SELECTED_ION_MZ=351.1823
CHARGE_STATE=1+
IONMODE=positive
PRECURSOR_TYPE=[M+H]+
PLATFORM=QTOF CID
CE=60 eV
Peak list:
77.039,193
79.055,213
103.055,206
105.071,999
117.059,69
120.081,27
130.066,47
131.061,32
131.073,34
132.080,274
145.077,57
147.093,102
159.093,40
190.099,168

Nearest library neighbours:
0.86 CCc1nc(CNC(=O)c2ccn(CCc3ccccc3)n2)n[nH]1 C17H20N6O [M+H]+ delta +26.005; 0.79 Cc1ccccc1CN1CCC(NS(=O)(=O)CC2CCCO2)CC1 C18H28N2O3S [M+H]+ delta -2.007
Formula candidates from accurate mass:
C20H22N4O2 (+2.1 ppm), C16H30O6S (-3.7 ppm), C16H28ClFN2O3 (-6.4 ppm), C10H26N10S2 (-9.5 ppm); 47 CHNOPSFCl formulas within 10 ppm
Write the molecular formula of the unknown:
C20H22N4O2
List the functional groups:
amide; benzene ring
Enter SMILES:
Cc1ccc(C)c(-n2cnc(=O)n2CC(=O)NC(C)c2ccccc2)c1
